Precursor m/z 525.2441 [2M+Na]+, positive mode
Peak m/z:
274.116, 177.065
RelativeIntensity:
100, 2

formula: C12H17N3O3
precursor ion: C24H34N6NaO6+
fragments: 274.116 C12H17N3NaO3+
rdbe: 6
smiles: CCn1ccc(CC(=O)N2CCCC2C(=O)O)n1
instrument: Bruker timsTOF Pro 2
collision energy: 20 eV
ccs: 212.0
